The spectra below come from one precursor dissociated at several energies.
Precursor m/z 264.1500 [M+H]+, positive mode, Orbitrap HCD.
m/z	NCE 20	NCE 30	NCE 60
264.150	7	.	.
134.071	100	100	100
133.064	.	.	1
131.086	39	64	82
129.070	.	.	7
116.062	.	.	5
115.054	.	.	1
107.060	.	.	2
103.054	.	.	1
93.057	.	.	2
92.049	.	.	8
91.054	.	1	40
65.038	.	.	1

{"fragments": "134.071 C7H8N3+; 131.086 C10H11+; 91.054 C7H7+", "formula": "C17H17N3", "class": "Tetralins", "smiles": "c1ccc2c(c1)CCCC2Nc1nc2ccccc2[nH]1"}
